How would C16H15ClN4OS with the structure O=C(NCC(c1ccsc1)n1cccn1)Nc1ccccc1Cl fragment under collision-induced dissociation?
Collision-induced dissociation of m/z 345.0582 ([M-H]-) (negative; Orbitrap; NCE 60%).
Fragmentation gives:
Abundant [over 30%]: m/z 126.011
Less abundant [5 to 30%]: m/z 90.034 [C6H4N-]	67.030 [C3H3N2-]	41.998 [CNO-]
